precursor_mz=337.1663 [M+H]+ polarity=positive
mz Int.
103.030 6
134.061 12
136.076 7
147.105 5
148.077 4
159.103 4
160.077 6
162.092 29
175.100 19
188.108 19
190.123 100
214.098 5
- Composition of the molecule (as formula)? C19H20N4O2
- Note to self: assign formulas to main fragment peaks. 190.123 C12H16NO+, 188.108 C12H14NO+, 175.100 C9H11N4+, 162.092 C10H12NO+, 134.061 C8H8NO+
- Compound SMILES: COc1cccc(N2CCCC(NC(=O)c3ccc(C#N)cn3)C2)c1
- Instrument: Bruker timsTOF Pro 2
- CE: 40 eV
- CCS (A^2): 191.9
